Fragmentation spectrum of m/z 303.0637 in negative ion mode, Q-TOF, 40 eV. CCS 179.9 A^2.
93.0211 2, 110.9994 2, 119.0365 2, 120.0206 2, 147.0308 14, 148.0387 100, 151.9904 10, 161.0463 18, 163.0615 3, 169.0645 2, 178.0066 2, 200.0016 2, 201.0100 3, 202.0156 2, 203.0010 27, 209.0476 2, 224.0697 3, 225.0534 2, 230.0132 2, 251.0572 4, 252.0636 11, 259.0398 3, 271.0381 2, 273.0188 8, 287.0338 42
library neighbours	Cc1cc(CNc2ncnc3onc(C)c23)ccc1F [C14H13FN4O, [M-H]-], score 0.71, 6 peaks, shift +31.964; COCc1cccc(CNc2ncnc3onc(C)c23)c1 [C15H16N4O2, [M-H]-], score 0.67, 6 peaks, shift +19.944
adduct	[M-H]-
candidate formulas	C7H9F5N6O2 (+0.9 ppm), C20H13FS (-4.0 ppm), C14H13ClN4O2 (-5.7 ppm), C9H13ClN6O4 (+7.6 ppm); 67 CHNOPSFCl formulas within 10 ppm
formula	C14H13ClN4O2
smiles	COc1ccc(Cl)cc1CNc1ncnc2onc(C)c12
